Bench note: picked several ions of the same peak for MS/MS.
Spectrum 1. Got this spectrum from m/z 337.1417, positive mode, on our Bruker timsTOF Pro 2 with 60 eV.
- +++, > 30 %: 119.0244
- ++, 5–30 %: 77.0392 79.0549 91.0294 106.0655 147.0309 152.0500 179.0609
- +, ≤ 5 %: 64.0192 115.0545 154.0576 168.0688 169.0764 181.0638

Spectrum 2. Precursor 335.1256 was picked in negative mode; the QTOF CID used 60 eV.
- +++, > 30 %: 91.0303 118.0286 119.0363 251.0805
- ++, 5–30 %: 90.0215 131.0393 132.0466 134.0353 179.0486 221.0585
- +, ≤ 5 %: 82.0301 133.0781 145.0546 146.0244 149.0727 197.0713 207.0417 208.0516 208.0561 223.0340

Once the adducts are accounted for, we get 336.1344 from 337.1417 as [M+H]+, 336.1329 from 335.1256 as [M-H]-.
FORMULA	C17H16N6O2
FRAGMENTS	from the [M+H]+ precursor, 147.0309 C6H3N4O+, 106.0655 C7H8N+, 77.0392 C6H5+
SMILES	Cc1ccc(C(=O)NC2CC2)cc1NC(=O)c1cnc2[nH]nnc2c1
NAME	N-[5-(cyclopropylcarbamoyl)-2-methylphenyl]-3H-[1,2,3]triazolo[4,5-b]pyridine-6-carboxamide
